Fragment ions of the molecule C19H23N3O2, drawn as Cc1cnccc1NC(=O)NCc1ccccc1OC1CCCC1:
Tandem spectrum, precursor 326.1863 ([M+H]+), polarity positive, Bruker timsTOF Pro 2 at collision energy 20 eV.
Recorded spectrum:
Large (>30%)	109.077 326.187
Medium (5-30%)	135.056 175.112 107.050
Collision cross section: 184.4
